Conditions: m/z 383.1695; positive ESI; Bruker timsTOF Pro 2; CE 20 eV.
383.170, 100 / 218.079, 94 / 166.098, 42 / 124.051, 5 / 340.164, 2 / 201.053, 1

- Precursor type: [M+H]+
- Which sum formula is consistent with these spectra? C18H21F3N4O2
- Fragment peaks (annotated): 218.079 C10H11F3NO+; 166.098 C8H12N3O+; 124.051 C5H6N3O+
- Structure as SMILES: Cc1cc(NC(=O)NC2(c3cccc(OC(F)(F)F)c3)CC2)nn1C(C)C
